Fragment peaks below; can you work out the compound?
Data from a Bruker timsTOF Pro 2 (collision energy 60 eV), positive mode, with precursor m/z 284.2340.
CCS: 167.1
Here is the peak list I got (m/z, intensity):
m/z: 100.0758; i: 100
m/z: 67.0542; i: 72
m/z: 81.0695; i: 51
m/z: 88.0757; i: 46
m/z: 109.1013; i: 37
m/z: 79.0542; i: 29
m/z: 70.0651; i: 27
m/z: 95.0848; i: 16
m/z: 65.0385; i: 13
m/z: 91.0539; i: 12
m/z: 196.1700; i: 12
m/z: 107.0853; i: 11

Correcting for [M+H]+, the parent compound comes out at 284.2340 - 1.0073 = 283.2267 Da.
How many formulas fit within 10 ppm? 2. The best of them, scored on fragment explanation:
C15H29N3O2 +2.6 ppm, 97%
C8H26FN9O +8.1 ppm, 14%
Final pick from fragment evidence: C15H29N3O2, at +2.6 ppm, RDBE 3.
Consistent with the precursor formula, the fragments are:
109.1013 C8H13+, loss of C7H17N3O2
100.0758 C5H10NO+, loss of C10H20N2O; methylene-morpholinium
95.0848 C7H11+, loss of C8H19N3O2
88.0757 C4H10NO+, loss of C11H20N2O
81.0695 C6H9+, loss of C9H21N3O2
79.0542 C6H7+, loss of C9H23N3O2
70.0651 C4H8N+, loss of C11H22N2O2
67.0542 C5H7+, loss of C10H23N3O2
65.0385 C5H5+, loss of C10H25N3O2
Suggested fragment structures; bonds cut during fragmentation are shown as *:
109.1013 *CC1(C*)CCCCC1
100.0758 *CN1CCOCC1
88.0757 *N1CCOCC1
81.0695 *C1(*)CCCCC1
Final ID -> CCNC(=O)NCC1(CN2CCOCC2)CCCCC1 | C15H29N3O2
